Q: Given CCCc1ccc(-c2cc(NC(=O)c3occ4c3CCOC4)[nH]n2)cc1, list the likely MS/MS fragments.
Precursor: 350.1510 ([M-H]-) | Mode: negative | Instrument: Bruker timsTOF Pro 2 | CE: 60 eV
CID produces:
<mass_to_charge>197.0597 220.0772 221.0937 226.0986 234.0925 263.1061</mass_to_charge>
<I>100 3 5 25 10 3</I>
<label>"" "" "" "C13H12N3O-" "" ""</label>
